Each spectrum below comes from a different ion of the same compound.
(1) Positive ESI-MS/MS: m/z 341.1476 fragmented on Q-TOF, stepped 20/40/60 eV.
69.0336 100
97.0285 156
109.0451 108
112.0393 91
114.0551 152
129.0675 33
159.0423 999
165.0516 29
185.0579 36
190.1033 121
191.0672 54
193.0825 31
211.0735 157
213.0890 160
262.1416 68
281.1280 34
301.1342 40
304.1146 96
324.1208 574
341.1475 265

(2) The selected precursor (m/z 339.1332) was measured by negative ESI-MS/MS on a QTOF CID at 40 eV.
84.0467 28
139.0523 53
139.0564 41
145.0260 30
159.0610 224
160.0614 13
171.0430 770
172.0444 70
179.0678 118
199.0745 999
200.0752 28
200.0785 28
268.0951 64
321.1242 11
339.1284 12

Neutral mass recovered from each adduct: 340.1403 from 341.1476 as [M+H]+; 340.1405 from 339.1332 as [M-H]-.
- Molecular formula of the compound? C17H19F3N2O2
- Exercise: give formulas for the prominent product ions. from the [M-H]- precursor, 268.0951 C14H13F3NO-; 199.0745 C11H10F3-; 179.0678 C11H9F2-; 171.0430 C9H6F3-; 159.0610 C11H8F-
- 2D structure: NC(=O)C1(C(=O)NCC2(c3cccc(C(F)(F)F)c3)CCC2)CC1
